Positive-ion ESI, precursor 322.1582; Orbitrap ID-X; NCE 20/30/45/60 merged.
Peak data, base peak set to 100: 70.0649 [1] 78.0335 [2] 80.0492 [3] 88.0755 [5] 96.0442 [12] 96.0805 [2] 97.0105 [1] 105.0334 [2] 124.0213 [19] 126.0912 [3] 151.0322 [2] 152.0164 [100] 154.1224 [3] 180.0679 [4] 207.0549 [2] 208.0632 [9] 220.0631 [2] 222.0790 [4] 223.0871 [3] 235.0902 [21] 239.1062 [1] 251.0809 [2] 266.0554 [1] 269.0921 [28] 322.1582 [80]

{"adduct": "[M+H]+", "formula": "C16H23N3O2S", "smiles": "CSc1ncccc1C(=O)NCC1(N2CCOCC2)CCC1", "name": "2-(methylsulfanyl)-N-{[1-(morpholin-4-yl)cyclobutyl]methyl}pyridine-3-carboxamide"}
